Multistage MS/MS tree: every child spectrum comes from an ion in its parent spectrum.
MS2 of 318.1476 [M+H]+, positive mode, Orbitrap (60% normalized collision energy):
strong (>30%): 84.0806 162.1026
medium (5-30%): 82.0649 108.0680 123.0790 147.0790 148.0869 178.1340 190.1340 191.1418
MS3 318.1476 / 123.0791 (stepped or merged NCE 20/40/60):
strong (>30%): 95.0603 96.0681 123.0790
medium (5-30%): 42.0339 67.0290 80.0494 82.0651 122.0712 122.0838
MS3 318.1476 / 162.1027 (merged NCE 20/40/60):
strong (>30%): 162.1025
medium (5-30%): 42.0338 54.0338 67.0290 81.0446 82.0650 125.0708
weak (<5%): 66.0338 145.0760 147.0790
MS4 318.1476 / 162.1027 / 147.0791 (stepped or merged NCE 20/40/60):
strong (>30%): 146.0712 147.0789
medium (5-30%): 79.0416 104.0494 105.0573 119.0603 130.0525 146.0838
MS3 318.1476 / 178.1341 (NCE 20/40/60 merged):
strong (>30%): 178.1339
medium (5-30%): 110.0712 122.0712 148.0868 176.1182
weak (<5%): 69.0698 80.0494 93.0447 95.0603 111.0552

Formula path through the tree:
C16H21ClN5+, minus C10H12ClN2 gives C6H9N3+
C16H21ClN5+, minus C7H9ClN2 gives C9H12N3+, minus CH3 gives C8H9N3+
C16H21ClN5+, minus C6H5ClN2 gives C10H16N3+
{"formula": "C16H20ClN5", "smiles": "Cc1cc(CNc2ccc(Cl)cn2)nc(N2CCCCC2)n1"}
